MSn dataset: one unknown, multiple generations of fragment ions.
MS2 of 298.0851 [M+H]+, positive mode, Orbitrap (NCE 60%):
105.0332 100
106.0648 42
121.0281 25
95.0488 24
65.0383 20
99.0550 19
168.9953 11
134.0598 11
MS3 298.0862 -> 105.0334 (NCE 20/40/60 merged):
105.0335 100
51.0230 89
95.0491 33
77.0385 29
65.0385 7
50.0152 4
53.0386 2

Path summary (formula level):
C12H16N3O4S+ -(C5H11N3O3S)-> C7H5O+
So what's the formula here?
C12H15N3O4S
Structural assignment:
CNC(=O)c1cccc(S(=O)(=O)N2CCNC(=O)C2)c1
